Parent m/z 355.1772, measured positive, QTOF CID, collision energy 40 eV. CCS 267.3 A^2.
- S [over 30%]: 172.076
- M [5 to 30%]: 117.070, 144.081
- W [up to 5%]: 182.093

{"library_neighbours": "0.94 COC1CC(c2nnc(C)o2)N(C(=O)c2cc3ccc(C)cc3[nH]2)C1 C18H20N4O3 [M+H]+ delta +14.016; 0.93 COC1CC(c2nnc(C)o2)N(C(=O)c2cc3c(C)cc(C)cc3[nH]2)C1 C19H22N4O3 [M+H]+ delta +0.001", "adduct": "[M+H]+", "neutral_mass": "354.1692", "formula": "C19H22N4O3", "precursor_ion": "C19H23N4O3+", "fragments": "172.076 C11H10NO+; 144.081 C10H10N+", "smiles": "COC1CC(c2nnc(C)o2)N(C(=O)c2cc3c(C)c(C)ccc3[nH]2)C1"}
